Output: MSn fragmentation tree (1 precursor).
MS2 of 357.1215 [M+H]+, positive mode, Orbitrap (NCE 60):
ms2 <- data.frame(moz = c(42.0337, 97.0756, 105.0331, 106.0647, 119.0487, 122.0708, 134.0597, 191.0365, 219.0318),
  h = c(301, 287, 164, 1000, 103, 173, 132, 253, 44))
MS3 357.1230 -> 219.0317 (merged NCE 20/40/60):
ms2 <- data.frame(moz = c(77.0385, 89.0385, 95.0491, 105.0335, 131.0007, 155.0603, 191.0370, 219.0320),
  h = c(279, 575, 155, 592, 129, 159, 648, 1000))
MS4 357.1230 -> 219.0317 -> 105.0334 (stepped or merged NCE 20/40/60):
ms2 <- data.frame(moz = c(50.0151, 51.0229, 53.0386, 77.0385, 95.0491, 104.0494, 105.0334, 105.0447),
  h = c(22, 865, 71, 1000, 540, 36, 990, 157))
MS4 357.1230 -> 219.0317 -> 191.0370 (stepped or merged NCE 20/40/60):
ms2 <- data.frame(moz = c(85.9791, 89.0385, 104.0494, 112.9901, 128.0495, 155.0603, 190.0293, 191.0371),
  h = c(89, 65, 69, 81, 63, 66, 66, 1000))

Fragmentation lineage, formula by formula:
C17H18ClN6O+ -(C6H10N4)-> C11H8ClN2O+ -(C4H3ClN2)-> C7H5O+
C17H18ClN6O+ -(C6H10N4)-> C11H8ClN2O+ -(CO)-> C10H8ClN2+
Q: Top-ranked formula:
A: C17H17ClN6O
Q: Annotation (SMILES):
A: Cc1nn(C)cc1C=NNC(=O)c1ccc(Cn2cc(Cl)cn2)cc1
